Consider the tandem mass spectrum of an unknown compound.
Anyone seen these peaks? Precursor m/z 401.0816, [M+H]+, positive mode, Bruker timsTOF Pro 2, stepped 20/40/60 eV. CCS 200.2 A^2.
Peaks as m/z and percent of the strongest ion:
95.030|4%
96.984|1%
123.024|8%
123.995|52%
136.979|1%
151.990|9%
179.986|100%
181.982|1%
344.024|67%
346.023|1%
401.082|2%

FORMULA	C19H14ClFN4O3
SMILES	c1(Cl)ccc(NC(=O)c2noc(-c3cccc(F)c3)n2)cc1C(=O)NC1CC1
